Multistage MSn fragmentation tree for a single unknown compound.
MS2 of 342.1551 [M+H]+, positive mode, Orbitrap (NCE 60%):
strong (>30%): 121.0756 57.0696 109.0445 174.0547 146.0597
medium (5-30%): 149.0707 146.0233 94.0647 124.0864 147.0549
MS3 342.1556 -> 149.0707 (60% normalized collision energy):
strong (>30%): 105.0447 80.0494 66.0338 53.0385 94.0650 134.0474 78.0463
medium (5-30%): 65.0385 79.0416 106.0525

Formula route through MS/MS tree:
C17H20N5O3+ -(C9H11N3O2)-> C8H9N2O+
formula	C17H19N5O3
smiles	N(C(=O)C1CC(=O)N(C)C1c1ccnn1C)c1cccc(C(N)=O)c1
